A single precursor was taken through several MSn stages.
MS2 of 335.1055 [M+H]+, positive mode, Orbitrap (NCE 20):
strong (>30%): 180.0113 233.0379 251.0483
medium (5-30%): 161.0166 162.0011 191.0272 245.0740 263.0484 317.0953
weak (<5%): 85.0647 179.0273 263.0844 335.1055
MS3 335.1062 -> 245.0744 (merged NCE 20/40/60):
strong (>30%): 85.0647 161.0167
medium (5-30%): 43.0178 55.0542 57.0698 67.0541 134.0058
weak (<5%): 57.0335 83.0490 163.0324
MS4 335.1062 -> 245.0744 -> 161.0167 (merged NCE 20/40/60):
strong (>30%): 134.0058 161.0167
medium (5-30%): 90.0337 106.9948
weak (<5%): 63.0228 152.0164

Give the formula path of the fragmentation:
C16H19N2O4S+ -(C3H6O3)-> C13H13N2OS+ -(C5H8O)-> C8H5N2S+
1. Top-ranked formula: C16H18N2O4S
2. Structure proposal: O=C(O)CCN(C(=O)c1cccc2scnc12)C1CCOCC1
